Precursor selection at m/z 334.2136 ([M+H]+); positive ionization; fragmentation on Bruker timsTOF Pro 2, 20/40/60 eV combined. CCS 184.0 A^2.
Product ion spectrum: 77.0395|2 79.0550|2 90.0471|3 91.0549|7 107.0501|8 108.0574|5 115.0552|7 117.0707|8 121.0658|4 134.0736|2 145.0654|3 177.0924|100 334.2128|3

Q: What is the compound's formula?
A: C18H27N3O3
Q: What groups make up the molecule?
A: methoxy; tertiary amine; urea; benzene ring; piperazine
Q: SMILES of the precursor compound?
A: COc1ccc(CN2CCN(C(=O)N(C)C)CC2)cc1OC1CC1
